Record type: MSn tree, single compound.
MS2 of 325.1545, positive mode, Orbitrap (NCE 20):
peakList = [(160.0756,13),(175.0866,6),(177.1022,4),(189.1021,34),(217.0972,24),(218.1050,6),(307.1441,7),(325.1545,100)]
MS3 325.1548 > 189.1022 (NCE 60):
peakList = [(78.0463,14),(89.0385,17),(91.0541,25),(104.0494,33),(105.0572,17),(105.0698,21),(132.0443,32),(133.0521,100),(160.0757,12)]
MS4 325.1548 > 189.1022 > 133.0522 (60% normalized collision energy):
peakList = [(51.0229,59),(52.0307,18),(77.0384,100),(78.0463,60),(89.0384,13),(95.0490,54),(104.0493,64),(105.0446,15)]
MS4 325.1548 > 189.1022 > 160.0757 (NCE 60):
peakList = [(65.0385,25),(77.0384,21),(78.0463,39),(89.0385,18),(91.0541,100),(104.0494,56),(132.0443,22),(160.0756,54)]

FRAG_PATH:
C19H21N2O3+ -(C8H8O2)-> C11H13N2O+ -(C3H6N)-> C8H7NO+
C19H21N2O3+ -(C8H8O2)-> C11H13N2O+ -(CH3N)-> C10H10NO+
Adduct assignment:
[M+H]+
Formula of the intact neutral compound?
C19H20N2O3
Deduced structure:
Cc1ccc(OCC(=O)NN=C2CCOc3c(C)cccc32)cc1
